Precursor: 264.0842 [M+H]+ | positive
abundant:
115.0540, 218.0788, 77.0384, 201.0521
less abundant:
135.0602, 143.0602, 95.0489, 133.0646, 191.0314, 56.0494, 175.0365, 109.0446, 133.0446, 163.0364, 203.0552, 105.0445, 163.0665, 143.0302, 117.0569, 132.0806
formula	C11H12F3NO3
precursor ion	C11H13F3NO3+
neutral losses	CH2O2 (formic acid (or H2O + CO)) to 218.0788
smiles	O=C(O)C(C)(N)Cc1ccc(OC(F)(F)F)cc1
instrument	Orbitrap ID-X
collision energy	NCE 60
